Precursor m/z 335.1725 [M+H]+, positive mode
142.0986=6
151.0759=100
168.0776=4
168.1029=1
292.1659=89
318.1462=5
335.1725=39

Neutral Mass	334.1641
Candidate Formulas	C8H24ClFN8O3 (+2.5 ppm), C16H22N4O4 (+3.3 ppm), C14H24F2N4OS (+4.0 ppm), C12H26F3N2O3P (+5.7 ppm); 35 CHNOPSFCl formulas within 10 ppm
Formula	C16H22N4O4
Fragments	318.1462 C16H20N3O4+; 151.0759 C9H11O2+; 142.0986 C6H12N3O+
Smiles	c1(CNC(=O)Nc2ccn(CCOC)n2)cc(OC)cc(OC)c1
Name	1-[(3,5-dimethoxyphenyl)methyl]-3-[1-(2-methoxyethyl)-1H-pyrazol-3-yl]urea
Instrument	Bruker timsTOF Pro 2
Collision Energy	20 eV
Ccs	182.1
